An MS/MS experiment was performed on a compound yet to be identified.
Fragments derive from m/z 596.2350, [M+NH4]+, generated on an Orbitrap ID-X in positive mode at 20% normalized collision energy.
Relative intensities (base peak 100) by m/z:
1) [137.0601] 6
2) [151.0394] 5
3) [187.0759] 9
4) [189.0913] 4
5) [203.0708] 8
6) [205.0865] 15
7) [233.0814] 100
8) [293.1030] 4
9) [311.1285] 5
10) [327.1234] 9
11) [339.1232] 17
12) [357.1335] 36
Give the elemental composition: C28H34O13
Assigned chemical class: Lignan glycosides
Which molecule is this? 8-Hydroxypinoresinol-acetat
SMILES: COc1cc(C2OCC3(OC(C)=O)C(c4ccc(OC5OC(CO)C(O)C(O)C5O)c(OC)c4)OCC23)ccc1O
Organisms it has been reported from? Olea europaea
